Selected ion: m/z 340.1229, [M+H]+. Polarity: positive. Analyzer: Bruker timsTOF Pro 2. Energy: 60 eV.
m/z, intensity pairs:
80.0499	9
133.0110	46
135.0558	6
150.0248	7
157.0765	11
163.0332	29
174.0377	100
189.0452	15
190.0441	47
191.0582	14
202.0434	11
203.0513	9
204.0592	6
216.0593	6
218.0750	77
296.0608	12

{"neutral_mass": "339.1154", "precursor_ion": "C17H18N5OS+", "formula": "C17H17N5OS", "smiles": "O=c1[nH]cnc2c1CCN(c1ncnc3sc4c(c13)CCCC4)C2"}
